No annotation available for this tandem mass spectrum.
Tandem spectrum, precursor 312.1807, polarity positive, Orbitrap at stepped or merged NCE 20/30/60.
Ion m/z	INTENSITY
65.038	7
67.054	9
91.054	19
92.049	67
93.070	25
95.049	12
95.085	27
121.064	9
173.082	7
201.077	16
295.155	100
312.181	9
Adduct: [M+H]+
Formula: C17H21N5O
Smiles: NC1CC2CC(C(=O)Nc3cnn(Cc4cccnc4)c3)CC12
